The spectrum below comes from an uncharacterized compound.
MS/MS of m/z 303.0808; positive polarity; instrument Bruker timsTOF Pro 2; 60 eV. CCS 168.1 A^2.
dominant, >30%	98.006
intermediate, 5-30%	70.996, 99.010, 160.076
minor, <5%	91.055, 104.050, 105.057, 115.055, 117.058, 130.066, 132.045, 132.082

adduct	[M+H]+
formula	C15H14N2O3S
smiles	O=C(OCc1cncs1)c1cccc(N2CCCC2=O)c1
